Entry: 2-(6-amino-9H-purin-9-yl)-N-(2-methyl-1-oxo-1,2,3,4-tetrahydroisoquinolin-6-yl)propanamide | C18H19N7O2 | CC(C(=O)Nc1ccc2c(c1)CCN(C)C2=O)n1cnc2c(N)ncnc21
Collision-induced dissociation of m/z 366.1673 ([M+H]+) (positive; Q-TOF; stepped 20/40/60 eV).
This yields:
* 108.056|0.03
* 118.040|0.04
* 119.036|0.06 C5H3N4+
* 131.073|0.03 C9H9N+
* 135.067|0.09
* 136.062|0.39 C5H6N5+
* 145.051|0.16 C7H5N4+
* 146.097|0.06 C10H12N+
* 162.078|1.00 C7H8N5+
* 174.092|0.02 C11H12NO+
* 177.103|0.04 C10H13N2O+
* 190.072|0.05 C8H8N5O+
* 203.118|0.12 C12H15N2O+
* 366.168|1.00 C18H20N7O2+
Collision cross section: 192.4
